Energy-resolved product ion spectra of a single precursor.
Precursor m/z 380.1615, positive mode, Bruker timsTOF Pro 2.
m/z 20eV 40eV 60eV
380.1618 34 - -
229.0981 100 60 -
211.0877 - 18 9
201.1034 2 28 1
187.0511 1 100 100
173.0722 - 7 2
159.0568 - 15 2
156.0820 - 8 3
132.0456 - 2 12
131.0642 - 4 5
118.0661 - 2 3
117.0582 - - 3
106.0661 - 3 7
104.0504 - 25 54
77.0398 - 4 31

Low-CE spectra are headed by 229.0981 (C13H13N2O2+); high-CE spectra are headed by 187.0511 (C10H7N2O2+).
{"adduct": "[M+H]+", "formula": "C21H21N3O4", "smiles": "CCCOc1cn(-c2ccccc2)nc1C(=O)Nc1ccc2c(c1)OCCO2", "name": "N-(2,3-dihydro-1,4-benzodioxin-6-yl)-1-phenyl-4-propoxy-1H-pyrazole-3-carboxamide"}
